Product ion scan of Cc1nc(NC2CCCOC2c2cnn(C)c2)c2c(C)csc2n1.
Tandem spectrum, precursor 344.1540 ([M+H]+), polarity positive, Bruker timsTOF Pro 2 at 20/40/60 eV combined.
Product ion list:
peak	m/z	Abundance
1	83.0607	5
2	95.0606	66
3	109.0765	11
4	137.0714	17
5	163.0330	14
6	165.1030	100
7	180.0597	43
8	344.1544	72
